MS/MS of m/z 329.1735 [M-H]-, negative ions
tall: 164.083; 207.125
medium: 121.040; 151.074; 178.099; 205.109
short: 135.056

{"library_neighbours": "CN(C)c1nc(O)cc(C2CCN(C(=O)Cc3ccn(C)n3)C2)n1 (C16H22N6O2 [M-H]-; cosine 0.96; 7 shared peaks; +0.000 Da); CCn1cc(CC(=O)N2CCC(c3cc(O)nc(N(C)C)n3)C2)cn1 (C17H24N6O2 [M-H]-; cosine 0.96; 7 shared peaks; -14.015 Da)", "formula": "C16H22N6O2", "precursor_ion": "C16H21N6O2-", "fragments": "207.125 C10H15N4O-, 205.109 C10H13N4O-, 178.099 C9H12N3O-, 164.083 C8H10N3O-, 135.056 C7H7N2O-, 121.040 C6H5N2O-", "rdbe": "9", "smiles": "Cc1cnn(CC(=O)N2CCC(c3cc(O)nc(N(C)C)n3)C2)c1", "instrument": "Bruker timsTOF Pro 2", "collision_energy": "60 eV", "ccs": "195.2"}
